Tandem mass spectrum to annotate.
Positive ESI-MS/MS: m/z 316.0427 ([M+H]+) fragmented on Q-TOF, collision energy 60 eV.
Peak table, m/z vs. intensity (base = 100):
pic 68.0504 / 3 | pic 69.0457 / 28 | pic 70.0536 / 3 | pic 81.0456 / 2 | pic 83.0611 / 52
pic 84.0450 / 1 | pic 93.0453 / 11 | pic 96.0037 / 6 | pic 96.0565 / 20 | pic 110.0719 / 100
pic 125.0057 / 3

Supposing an [M+H]+ ion, M works out to 316.0427 - 1.0073 = 315.0354 Da.
Formula: C11H13N3O4S2, +2.1 ppm, RDBE 7 (one of 72 candidates at 10 ppm).
Observed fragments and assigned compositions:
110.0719 C5H8N3+, loss of C6H6O4S2
96.0565 C4H6N3+, loss of C7H8O4S2
96.0037 C5H4S+, loss of C6H10N3O4S
93.0453 C5H5N2+, loss of C6H9NO4S2
83.0611 C4H7N2+, loss of C7H7NO4S2
69.0457 C3H5N2+, loss of C8H9NO4S2
This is 5-methyl-4-[methyl(1-methyl-1H-pyrazol-4-yl)sulfamoyl]thiophene-2-carboxylic acid (C11H13N3O4S2): Cc1sc(C(=O)O)cc1S(=O)(=O)N(C)c1cnn(C)c1
